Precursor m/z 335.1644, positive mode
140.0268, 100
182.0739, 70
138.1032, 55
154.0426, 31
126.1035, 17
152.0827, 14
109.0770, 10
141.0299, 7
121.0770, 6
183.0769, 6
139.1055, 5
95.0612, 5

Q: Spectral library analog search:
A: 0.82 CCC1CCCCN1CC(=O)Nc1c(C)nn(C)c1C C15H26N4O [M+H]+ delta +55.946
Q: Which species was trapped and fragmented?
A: [M+H]+
Q: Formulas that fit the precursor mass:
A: C22H22O3 (+0.7 ppm), C12H20F2N6O3 (+1.9 ppm), C17H25F3OS (-2.1 ppm), C17H23ClN4O (+3.2 ppm); 46 CHNOPSFCl formulas within 10 ppm
Q: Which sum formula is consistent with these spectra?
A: C17H23ClN4O
Q: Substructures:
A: amide, aniline nitrogen, benzene ring, pyrazole, aryl chloride
Q: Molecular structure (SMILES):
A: CCCN(CC(=O)Nc1c(C)nn(C)c1C)c1ccc(Cl)cc1
Q: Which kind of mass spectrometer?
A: Bruker timsTOF Pro 2
Q: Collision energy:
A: 40 eV
Q: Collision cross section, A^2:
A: 184.2
